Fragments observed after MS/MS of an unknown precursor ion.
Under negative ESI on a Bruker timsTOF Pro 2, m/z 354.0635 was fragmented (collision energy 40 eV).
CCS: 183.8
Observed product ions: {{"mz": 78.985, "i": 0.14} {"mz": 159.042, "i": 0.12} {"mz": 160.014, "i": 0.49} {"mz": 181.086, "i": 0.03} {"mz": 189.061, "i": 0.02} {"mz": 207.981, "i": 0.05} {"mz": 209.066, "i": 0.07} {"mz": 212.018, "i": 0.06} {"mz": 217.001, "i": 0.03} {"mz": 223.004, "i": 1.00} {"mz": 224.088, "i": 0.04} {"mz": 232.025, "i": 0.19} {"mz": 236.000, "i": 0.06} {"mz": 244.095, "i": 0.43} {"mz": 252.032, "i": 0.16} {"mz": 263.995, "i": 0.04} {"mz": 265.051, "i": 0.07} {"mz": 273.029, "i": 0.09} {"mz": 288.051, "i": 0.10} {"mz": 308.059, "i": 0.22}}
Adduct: [M+HCOO]-
Neutral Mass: 309.0646
Precursor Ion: C13H15F3NO5S-
Fragments: 308.059 C12H13F3NO3S-; 223.004 C8H6F3O2S-; 78.985 CH3O2S-
Neutral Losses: CH2O2 (formic acid from the adduct) to 308.059
Formula: C12H14F3NO3S
Rdbe: 5
Groups: amide, sulfone, benzene ring, trifluoromethyl
Smiles: CCC(=O)NCc1cc(C(F)(F)F)cc(S(C)(=O)=O)c1
